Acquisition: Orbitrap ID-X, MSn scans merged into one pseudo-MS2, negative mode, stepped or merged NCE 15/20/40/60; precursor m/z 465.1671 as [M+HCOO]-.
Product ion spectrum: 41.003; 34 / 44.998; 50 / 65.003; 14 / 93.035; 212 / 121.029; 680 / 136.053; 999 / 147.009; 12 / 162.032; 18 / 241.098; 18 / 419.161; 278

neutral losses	CH2O2 (formic acid from the adduct) to 419.161
formula	C24H24N2O5
smiles	COc1ccc(CC(=O)Nc2ccc3c(c2)CN(C(=O)c2ccco2)CC3)cc1OC
